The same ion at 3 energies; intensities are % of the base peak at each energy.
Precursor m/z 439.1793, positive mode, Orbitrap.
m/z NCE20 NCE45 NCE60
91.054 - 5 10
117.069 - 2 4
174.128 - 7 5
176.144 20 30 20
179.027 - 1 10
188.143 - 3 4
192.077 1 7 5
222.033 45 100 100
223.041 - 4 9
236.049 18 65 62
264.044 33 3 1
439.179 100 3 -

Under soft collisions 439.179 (C23H27N4O3S+) leads; under hard collisions 222.033 (C9H8N3O2S+) leads.
adduct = [M+H]+
fragments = 264.044 C11H10N3O3S+; 222.033 C9H8N3O2S+; 176.144 C12H18N+; 91.054 C7H7+
formula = C23H26N4O3S
smiles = Cn1c(=O)c2c(SCC(=O)N3CCC(Cc4ccccc4)CC3)ccnc2n(C)c1=O
